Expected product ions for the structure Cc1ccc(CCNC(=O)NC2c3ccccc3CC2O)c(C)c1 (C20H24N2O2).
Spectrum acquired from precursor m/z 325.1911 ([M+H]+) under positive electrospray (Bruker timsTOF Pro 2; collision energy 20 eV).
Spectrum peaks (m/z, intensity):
major, > 30 %: 133.065 133.102 193.134. moderate, 5–30 %: 150.092 150.128. minor, ≤ 5 %: 325.192.
